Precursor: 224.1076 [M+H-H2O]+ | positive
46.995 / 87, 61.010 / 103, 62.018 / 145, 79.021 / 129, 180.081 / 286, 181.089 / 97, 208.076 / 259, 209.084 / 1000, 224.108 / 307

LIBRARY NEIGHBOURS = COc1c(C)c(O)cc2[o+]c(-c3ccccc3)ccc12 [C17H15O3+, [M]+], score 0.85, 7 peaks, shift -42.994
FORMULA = C15H15NO2
RDBE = 9
CLASS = Benzoic acids and derivatives
SMILES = Cc1cccc(Nc2ccccc2C(=O)O)c1C
NAME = mefenamic acid
INSTRUMENT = Orbitrap ID-X
COLLISION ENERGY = 60% (normalized)
